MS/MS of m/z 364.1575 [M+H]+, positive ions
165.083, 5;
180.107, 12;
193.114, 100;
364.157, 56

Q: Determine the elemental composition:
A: C20H18FN5O
Q: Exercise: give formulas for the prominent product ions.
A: 193.114 C11H14FN2+, 180.107 C10H13FN2+, 165.083 C9H10FN2+
Q: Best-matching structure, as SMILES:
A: c12cc(F)ccc1N(C)CCCN2Cc1nnc(-c2ccc(C#N)cc2)o1
Q: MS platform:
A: Bruker timsTOF Pro 2
Q: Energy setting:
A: 20 eV
Q: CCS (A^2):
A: 191.7
